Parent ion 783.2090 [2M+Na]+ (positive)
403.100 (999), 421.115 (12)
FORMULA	C17H15F3N4O3
INSTRUMENT	Bruker timsTOF Pro 2
COLLISION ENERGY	60 eV
CCS	259.9
